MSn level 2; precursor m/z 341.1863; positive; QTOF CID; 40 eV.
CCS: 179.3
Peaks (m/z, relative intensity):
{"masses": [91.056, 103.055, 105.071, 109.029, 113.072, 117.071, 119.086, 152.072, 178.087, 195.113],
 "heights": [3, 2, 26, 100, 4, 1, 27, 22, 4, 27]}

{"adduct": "[M+H]+", "neutral_mass": "340.1787", "formula": "C20H24N2O3", "fragments": "195.113 C10H15N2O2+, 152.072 C8H10NO2+, 119.086 C9H11+, 109.029 C6H5O2+, 105.071 C8H9+", "diagnostic_ions": "91.056 = benzyl/tropylium", "smiles": "Cc1ccc(C(=O)N2CCN(C(=O)CCc3ccccc3C)CC2)o1"}
